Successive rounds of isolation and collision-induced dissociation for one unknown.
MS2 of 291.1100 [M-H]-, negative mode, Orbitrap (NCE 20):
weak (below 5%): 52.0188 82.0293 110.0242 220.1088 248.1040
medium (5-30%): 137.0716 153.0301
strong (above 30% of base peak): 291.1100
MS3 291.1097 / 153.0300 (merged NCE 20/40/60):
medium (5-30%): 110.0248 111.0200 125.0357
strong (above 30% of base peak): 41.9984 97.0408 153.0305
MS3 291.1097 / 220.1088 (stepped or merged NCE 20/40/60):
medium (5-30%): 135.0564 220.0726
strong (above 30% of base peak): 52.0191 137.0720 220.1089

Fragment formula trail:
C13H15N4O4-, minus C7H10N2O gives C6H5N2O3-
C13H15N4O4-, minus C2HNO2 gives C11H14N3O2-
Q: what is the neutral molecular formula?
C13H16N4O4
Identify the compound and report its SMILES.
CCCn1nc(C(=O)NC2CCC(=O)NC2=O)ccc1=O
